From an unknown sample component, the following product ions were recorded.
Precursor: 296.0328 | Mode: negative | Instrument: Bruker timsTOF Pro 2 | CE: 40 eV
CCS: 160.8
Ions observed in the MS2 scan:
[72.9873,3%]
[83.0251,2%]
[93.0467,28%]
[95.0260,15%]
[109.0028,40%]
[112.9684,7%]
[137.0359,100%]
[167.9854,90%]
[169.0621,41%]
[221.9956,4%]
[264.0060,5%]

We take [M-H]-, so the intact neutral weighs 296.0328 + 1.0073 = 297.0401 Da.
57 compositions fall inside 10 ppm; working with C9H10F3N3O3S (+2.0 ppm; RDBE 5).
MS2 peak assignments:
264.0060 C8H5F3N3O2S-, loss of methanol (CH4O)
221.9956 C6H3F3N3OS-, loss of C3H6O2
167.9854 C3HF3N3S-, loss of C6H8O3
The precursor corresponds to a C9H10F3N3O3S species with structure COC(=O)CCCC(=O)Nc1nnc(C(F)(F)F)s1.
